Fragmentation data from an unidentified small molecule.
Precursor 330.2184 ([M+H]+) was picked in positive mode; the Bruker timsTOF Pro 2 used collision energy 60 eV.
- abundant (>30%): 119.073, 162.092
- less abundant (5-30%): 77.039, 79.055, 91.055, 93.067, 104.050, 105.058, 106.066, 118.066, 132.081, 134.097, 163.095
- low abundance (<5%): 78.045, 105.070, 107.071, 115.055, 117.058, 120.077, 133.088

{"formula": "C19H27N3O2", "smiles": "CCN(C)c1ccc(C(=O)N2CCC(NC(=O)C3CC3)CC2)cc1"}
